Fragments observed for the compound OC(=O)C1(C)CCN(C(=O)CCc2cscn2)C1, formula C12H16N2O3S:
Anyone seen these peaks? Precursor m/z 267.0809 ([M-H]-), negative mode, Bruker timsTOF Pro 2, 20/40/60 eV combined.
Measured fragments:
# | M/Z | Abundance | Annotation
:--- | :--- | :--- | :---
1 | 267.0814 | 100 | C12H15N2O3S-
2 | 128.0714 | 70 | C6H10NO2-
3 | 223.0912 | 37 | C11H15N2OS-
4 | 196.0803 | 20 | 
5 | 112.0223 | 13 | C5H6NS-
6 | 155.0282 | 11 | C6H7N2OS-
7 | 128.0173 | 10 | 
8 | 96.9994 | 8 | C4H3NS-
9 | 127.0093 | 5 | 
10 | 85.0121 | 3 | 
CCS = 160.3
